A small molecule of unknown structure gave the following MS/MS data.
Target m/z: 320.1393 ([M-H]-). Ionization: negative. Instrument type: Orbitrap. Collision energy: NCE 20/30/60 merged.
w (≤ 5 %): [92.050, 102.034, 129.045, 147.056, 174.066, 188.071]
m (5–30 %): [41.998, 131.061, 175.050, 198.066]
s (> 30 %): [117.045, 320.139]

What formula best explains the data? C19H19N3O2
Connectivity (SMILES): O=C(Cn1cnc2ccccc21)NCC1Cc2ccccc2CO1
